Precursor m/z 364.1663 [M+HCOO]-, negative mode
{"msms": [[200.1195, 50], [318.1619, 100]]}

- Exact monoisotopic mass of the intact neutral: 319.1685
- Determine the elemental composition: C20H21N3O
- Which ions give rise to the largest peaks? 318.1619 C20H20N3O-, 200.1195 C12H14N3-
- Annotation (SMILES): O=C(Cc1ccccc1)N1CCC(c2nc3ccccc3[nH]2)CC1
- Instrument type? Orbitrap ID-X
- CE: NCE 20
